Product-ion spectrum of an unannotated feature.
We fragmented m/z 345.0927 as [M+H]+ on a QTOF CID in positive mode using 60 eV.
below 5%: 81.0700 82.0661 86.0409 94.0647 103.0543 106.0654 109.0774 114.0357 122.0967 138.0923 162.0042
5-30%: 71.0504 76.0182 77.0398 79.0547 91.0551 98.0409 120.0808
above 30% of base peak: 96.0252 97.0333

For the [M+H]+ case the neutral comes to 345.0927 - 1.0073 = 344.0854 Da.
Mass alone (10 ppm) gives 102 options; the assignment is C14H17FN2O5S, error +3.5 ppm, RDBE 7.
Identify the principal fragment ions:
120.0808 C8H10N+, loss of C6H8FNO5S
98.0409 C5H5FN+, loss of C9H13NO5S
96.0252 C5H3FN+, loss of C9H15NO5S
94.0647 C6H8N+, loss of C8H10FNO5S
79.0547 C6H7+, loss of C8H11FN2O5S
76.0182 C5H2N+, loss of C9H16FNO5S
71.0504 C4H7O+, loss of C10H11FN2O4S
Parts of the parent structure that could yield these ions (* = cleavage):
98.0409 *c1cncc(F)c1
96.0252 *c1cncc(F)c1
76.0182 *c1cncc(*)c1
71.0504 *C1CCCO1
Final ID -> O=C(O)C1C(C2CCCO2)CCN1S(=O)(=O)c1cncc(F)c1 | C14H17FN2O5S
